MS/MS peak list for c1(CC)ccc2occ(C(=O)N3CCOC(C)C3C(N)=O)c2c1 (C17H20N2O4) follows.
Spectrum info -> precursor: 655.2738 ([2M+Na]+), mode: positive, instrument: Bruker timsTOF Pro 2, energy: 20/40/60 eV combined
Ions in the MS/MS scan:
Abundant (over 30%) at m/z 339.132.
Less abundant (5 to 30%) at m/z 232.097 114.056.
Low abundance (up to 5%) at m/z 204.102 134.096 86.061.
